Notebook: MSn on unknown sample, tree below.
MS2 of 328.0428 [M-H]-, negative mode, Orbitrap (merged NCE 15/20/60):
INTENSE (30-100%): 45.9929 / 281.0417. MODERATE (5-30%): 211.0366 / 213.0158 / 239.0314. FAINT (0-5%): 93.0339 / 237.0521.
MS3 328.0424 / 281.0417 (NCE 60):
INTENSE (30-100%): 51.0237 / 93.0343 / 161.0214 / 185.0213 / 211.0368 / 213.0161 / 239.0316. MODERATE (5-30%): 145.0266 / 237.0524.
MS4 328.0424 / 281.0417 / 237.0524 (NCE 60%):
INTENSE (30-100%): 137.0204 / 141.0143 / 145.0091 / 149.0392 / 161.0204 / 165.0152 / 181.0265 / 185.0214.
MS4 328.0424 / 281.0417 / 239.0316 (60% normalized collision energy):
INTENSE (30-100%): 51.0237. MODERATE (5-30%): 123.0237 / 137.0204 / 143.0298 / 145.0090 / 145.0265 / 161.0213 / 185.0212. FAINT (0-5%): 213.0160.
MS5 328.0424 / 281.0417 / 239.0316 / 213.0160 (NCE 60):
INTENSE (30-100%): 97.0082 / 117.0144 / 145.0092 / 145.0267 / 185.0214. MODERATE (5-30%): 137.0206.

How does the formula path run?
C14H9F3NO5-, minus HNO2 gives C14H8F3O3-, minus CO2 gives C13H8F3O-
C14H9F3NO5-, minus HNO2 gives C14H8F3O3-, minus C2H2O gives C12H6F3O2-, minus C2H2 gives C10H4F3O2-
{"formula": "C14H10F3NO5", "class": "Organooxygen compounds / Carbonyl compounds", "smiles": "O=[N+]([O-])c1cc(C(F)(F)F)ccc1C(=O)C1C(=O)CCCC1=O", "name": "Nitisinone"}
